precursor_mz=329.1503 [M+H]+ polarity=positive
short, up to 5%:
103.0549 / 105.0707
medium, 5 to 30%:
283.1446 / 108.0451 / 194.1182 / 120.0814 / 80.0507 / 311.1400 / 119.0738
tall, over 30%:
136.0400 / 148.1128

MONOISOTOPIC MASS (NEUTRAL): 328.1423. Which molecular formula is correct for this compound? C18H20N2O4. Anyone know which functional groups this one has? carboxylic acid; amide; benzene ring; pyridine. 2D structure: CCN(C(=O)c1ccc(C)[nH]c1=O)C(Cc1ccccc1)C(=O)O. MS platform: Bruker timsTOF Pro 2. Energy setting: stepped 20/40/60 eV. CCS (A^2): 262.2.
